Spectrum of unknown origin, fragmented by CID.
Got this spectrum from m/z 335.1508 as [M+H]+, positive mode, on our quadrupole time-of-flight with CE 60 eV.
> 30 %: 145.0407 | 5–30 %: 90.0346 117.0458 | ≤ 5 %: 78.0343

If [M+H]+ is correct, the neutral compound is 335.1508 - 1.0073 = 334.1435 Da.
Mass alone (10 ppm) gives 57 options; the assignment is C19H18N4O2, error +1.6 ppm, RDBE 13.
Reading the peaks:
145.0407 C8H5N2O+, loss of C11H14N2O
117.0458 C7H5N2+, loss of C12H14N2O2
90.0346 C6H4N+, loss of C13H15N3O2
These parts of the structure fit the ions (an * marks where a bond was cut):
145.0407 *C(=O)c1cnn2ccccc12
117.0458 *c1cnn2ccccc12
90.0346 *N(*)c1ccccc1
Note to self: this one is CN(C(=O)c1cnn2ccccc12)C1CCN(c2ccccc2)C1=O, C19H18N4O2.
